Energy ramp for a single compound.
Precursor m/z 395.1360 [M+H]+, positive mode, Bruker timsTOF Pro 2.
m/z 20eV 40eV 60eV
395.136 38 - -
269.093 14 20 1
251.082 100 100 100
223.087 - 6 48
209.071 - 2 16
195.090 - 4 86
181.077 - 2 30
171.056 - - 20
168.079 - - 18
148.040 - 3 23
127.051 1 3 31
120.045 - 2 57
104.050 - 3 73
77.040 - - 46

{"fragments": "269.093 C15H13N2O3+; 251.082 C15H11N2O2+; 223.087 C14H11N2O+; 209.071 C13H9N2O+; 181.077 C12H9N2+; 171.056 C10H7N2O+; 127.051 C5H7N2O2+; 77.040 C6H5+", "formula": "C20H18N4O5", "smiles": "Cc1ccc(-c2nn(-c3ccccc3)cc2C(=O)OCC(=O)N2CCNC2=O)o1"}
